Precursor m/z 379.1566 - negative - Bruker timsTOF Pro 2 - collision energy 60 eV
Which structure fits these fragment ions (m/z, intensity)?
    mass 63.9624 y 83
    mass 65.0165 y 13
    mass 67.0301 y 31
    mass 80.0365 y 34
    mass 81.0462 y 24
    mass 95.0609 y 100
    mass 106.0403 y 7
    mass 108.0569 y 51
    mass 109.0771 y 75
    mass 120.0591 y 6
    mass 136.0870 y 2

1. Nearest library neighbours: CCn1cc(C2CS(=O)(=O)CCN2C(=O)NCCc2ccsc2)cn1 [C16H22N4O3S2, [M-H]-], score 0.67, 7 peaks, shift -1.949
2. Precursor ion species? [M-H]-
3. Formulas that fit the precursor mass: C16H21F5N4O (+0.9 ppm), C16H24N6O3S (+2.1 ppm), C11H24F4N6O2S (+5.6 ppm); 95 CHNOPSFCl formulas within 10 ppm
4. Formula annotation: C16H24N6O3S
5. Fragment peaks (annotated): 109.0771 C6H9N2-, 95.0609 C5H7N2-, 81.0462 C4H5N2-, 67.0301 C3H3N2-, 63.9624 O2S-
6. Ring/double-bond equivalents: 8
7. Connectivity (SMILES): CCn1cc(C2CS(=O)(=O)CCN2C(=O)NCCCn2cccn2)cn1
